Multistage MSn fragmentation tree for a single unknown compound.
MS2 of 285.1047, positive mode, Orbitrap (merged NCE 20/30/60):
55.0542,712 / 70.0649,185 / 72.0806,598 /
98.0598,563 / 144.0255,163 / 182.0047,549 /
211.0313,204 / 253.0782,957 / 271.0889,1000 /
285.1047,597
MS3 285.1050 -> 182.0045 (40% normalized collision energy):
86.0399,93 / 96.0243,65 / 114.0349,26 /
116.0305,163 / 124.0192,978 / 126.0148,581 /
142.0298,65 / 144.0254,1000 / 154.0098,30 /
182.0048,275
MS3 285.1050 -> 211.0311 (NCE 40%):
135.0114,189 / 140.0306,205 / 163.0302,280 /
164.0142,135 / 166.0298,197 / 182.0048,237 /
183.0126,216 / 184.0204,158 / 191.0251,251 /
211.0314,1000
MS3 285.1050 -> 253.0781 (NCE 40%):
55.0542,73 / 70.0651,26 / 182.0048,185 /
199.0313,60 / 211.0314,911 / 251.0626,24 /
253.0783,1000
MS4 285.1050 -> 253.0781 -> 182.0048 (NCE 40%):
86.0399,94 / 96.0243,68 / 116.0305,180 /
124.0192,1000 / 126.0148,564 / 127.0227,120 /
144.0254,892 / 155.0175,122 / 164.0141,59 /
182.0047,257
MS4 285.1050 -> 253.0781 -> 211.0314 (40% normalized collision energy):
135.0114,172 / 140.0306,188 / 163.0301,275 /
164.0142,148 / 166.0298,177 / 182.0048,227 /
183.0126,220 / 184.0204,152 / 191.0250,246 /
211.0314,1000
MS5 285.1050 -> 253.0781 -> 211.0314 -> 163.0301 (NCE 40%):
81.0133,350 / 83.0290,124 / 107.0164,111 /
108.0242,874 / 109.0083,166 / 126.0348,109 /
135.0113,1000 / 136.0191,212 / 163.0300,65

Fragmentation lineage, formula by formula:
C13H15F2N2O3+ -(C5H13NO)-> C8H2F2NO2+
C13H15F2N2O3+ -(C4H10O)-> C9H5F2N2O2+
C13H15F2N2O3+ -(CH4O)-> C12H11F2N2O2+ -(C4H9N)-> C8H2F2NO2+
C13H15F2N2O3+ -(CH4O)-> C12H11F2N2O2+ -(C3H6)-> C9H5F2N2O2+ -(CHFO)-> C8H4FN2O+
1. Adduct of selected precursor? [M+H]+
2. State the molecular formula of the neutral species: C13H14F2N2O3
3. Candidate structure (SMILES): Fc1ccc(NC(=O)N2CCCC2)c(F)c1C(=O)OC
